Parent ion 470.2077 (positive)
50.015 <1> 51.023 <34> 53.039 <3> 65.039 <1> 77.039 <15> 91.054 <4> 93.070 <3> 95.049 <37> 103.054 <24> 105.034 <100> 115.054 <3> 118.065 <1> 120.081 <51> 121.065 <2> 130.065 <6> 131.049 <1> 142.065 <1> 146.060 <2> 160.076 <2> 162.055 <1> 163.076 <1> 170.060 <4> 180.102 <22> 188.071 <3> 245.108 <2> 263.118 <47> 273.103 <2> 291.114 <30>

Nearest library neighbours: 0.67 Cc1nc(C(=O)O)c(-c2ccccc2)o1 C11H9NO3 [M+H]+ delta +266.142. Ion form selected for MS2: [M+H]+. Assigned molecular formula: C28H27N3O4. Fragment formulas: 291.114 C18H15N2O2+; 263.118 C17H15N2O+; 120.081 C8H10N+; 105.034 C7H5O+; 103.054 C8H7+. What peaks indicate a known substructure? 130.065 = indolylmethyl (quinolinium), 120.081 = phenylalanine immonium, 105.034 = benzoyl, 91.054 = benzyl/tropylium. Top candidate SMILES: COC(=O)C(Cc1ccccc1)NC(=O)C(Cc1c[nH]c2ccccc12)NC(=O)c1ccccc1. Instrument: Orbitrap ID-X, MSn scans merged into one pseudo-MS2. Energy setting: merged NCE 15/20/40/60.
